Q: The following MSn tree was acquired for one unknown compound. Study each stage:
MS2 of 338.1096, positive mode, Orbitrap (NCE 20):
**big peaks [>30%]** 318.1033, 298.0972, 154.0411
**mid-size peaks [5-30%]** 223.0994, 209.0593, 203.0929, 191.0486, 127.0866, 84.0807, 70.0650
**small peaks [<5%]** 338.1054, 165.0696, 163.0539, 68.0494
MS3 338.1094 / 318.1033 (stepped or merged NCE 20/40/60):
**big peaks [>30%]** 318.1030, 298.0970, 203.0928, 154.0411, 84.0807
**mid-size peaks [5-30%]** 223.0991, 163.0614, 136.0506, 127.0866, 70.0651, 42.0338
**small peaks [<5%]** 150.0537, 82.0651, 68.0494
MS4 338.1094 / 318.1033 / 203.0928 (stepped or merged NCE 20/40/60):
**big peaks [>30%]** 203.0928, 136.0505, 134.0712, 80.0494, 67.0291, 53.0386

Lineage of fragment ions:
C11H18F2N5O3S+, minus FH gives C11H17FN5O3S+, minus CH6FNO2S gives C10H11N4O+
Q: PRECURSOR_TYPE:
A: [M+H]+
Q: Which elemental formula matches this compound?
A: C11H17F2N5O3S
Q: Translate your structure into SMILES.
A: C1CN(C(=O)Nc2cnn(C)c2C(F)F)CC1S(=O)(=O)NC
